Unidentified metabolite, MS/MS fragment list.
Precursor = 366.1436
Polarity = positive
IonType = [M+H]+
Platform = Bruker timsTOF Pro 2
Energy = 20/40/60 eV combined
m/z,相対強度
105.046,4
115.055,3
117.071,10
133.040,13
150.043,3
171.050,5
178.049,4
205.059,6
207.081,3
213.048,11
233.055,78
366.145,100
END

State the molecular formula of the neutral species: C18H18F3N3O2. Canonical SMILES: O=C(NCc1ccnc(OCC(F)(F)F)c1)NC1Cc2ccccc2C1.
